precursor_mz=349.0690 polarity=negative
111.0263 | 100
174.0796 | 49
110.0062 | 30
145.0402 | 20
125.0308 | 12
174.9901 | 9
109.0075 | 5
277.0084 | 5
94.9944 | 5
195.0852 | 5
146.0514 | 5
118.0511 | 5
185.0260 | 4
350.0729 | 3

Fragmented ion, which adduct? [M-H]-. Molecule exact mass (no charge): 350.0759. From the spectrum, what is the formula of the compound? C16H18N2O3S2. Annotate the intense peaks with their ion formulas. 174.9901 C6H7O2S2-; 174.0796 C10H10N2O-; 145.0402 C8H5N2O-; 111.0263 C6H7S-; 110.0062 C5H4NS-; 94.9944 C5H3S-. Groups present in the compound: lactam; aniline nitrogen; sulfonamide; benzene ring; thiophene. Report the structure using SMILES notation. CCc1ccc(S(=O)(=O)Nc2ccc(N3CCCC3=O)cc2)s1. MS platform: Bruker timsTOF Pro 2. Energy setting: 60 eV. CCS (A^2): 199.5.
